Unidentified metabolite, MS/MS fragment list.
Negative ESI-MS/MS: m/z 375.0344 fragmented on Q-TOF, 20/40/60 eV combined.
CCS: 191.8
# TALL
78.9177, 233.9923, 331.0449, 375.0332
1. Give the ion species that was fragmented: [M-H]-
2. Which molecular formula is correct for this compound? C17H17BrN2O3
3. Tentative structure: Cn1c(C(=O)N2CCC(C(=O)O)C2)ccc1-c1ccc(Br)cc1
